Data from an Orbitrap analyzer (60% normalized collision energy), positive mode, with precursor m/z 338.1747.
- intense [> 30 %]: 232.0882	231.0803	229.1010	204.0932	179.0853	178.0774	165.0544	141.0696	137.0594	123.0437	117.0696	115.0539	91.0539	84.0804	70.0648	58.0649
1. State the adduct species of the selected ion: [M+H]+
2. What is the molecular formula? C21H23NO3
3. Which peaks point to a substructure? 91.0539 = benzyl/tropylium, 58.0649 = dimethyliminium
4. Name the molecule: Olopatadine
5. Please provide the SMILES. CN(C)CCC=C1c2ccccc2COc2ccc(CC(=O)O)cc21
